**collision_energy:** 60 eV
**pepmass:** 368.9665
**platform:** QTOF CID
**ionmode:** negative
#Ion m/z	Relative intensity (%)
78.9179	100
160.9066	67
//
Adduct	[M-H]-
Formula	C12H11BrN4O3S
Fragments	160.9066 C4H2BrS-; 78.9179 Br-
Smiles	Cc1nnc2n1CC(C(=O)O)N(C(=O)c1sccc1Br)C2
